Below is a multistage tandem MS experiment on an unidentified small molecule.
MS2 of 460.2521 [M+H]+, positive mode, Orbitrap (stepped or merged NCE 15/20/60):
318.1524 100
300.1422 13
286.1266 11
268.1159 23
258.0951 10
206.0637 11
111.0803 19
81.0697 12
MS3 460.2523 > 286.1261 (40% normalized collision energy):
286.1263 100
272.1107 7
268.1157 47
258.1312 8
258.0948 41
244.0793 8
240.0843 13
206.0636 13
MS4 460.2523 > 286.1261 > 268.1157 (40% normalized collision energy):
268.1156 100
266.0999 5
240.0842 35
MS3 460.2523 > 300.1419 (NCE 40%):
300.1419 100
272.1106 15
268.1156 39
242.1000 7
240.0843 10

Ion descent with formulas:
C26H38NO4S+ -(C9H18O3)-> C17H20NOS+ -(H2O)-> C17H18NS+
C26H38NO4S+ -(C8H16O3)-> C18H22NOS+
Formula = C26H37NO4S
Smiles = COC1CCC(N(C(=O)C2CCC(C)CC2)c2cc(C3=CCCCC3)sc2C(=O)O)CC1
